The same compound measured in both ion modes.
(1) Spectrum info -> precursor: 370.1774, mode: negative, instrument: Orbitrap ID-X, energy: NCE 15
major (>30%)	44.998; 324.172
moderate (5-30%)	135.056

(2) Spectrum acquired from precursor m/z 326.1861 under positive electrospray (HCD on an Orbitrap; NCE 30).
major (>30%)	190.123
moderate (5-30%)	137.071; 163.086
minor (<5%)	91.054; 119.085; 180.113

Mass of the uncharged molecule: 325.1792 from 370.1774 as [M+HCOO]-; 325.1788 from 326.1861 as [M+H]+.
{"formula": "C19H23N3O2", "fragments": "from the [M+HCOO]- precursor, 324.172 C19H22N3O2-, 135.056 C7H7N2O-", "smiles": "CCC(C(=O)NCCn1cnc(C2CC2)cc1=O)c1ccccc1"}
